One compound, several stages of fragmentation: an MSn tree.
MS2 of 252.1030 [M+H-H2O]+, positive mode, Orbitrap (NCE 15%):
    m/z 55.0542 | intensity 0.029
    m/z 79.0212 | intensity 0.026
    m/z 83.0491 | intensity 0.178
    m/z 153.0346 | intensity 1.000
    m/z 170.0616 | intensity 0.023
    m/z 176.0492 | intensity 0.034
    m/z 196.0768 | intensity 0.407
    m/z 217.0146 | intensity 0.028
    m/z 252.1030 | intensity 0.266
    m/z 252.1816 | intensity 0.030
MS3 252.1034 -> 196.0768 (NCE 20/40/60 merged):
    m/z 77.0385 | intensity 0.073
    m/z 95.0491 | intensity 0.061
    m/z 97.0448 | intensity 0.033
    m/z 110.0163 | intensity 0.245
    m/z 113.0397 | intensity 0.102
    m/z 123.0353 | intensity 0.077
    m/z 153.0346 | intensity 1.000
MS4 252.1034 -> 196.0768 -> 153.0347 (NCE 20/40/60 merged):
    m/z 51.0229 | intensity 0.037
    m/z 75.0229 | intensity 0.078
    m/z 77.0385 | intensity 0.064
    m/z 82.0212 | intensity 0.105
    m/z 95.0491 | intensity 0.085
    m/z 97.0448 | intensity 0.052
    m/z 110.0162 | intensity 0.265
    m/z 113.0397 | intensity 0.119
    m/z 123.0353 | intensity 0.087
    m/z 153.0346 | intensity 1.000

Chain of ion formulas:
C13H15FNO3+ -(C3H4O)-> C10H11FNO2+ -(C2H5N)-> C8H6FO2+
State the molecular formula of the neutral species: C13H16FNO4. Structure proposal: c1(C(=O)NC(C)C(C)C(=O)O)ccc(OC)cc1F. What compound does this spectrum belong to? 3-[(2-fluoro-4-methoxyphenyl)formamido]-2-methylbutanoic acid.
